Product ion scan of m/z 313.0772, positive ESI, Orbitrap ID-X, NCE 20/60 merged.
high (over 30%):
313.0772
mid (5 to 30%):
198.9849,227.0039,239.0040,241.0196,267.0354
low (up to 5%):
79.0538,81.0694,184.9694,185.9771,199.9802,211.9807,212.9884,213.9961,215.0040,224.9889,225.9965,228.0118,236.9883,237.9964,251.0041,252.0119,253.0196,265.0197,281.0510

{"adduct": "[M+H]+", "formula": "C14H17ClN2O2S", "smiles": "C1CC(CO)CN(c2nc3c(OC)ccc(Cl)c3s2)C1", "name": "[1-(7-chloro-4-methoxy-1,3-benzothiazol-2-yl)piperidin-3-yl]methanol"}
